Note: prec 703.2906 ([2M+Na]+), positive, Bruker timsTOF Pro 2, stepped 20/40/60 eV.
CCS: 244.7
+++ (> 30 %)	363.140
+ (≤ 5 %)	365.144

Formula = C16H19F3N4O
Fragments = 363.140 C16H19F3N4NaO+
